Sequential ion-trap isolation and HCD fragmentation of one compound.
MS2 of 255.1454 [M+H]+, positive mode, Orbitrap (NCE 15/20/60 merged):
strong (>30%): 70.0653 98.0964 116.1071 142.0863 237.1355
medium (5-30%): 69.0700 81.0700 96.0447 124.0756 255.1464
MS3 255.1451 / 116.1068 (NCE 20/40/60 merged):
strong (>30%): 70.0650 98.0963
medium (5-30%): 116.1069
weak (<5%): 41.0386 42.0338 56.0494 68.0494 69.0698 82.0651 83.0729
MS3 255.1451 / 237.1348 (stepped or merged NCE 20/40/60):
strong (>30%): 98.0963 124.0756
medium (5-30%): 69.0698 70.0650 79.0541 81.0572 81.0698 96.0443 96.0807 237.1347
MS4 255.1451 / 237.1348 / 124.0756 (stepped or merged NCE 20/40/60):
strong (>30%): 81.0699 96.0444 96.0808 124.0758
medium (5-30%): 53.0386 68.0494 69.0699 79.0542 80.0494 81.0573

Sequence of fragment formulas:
C11H19N4O3+, minus C5H5N3O2 gives C6H14NO+
C11H19N4O3+, minus H2O gives C11H17N4O2+, minus C4H7N3O gives C7H10NO+
Anyone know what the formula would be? C11H18N4O3
Any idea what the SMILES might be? Cc1nc(CNC(=O)N2CCCC(C)(O)C2)no1
